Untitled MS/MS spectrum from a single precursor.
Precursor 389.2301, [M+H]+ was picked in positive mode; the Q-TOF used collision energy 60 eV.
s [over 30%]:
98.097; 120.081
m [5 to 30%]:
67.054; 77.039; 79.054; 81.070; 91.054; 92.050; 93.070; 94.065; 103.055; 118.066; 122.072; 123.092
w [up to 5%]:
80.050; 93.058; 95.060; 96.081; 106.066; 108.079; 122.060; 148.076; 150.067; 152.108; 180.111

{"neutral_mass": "388.2223", "precursor_ion": "C19H29N6O3+", "formula": "C19H28N6O3", "groups": "amide; methoxy", "smiles": "COCCn1nnc2c1CC(c1nc(C3(NC(C)=O)CCCCC3)no1)CC2"}
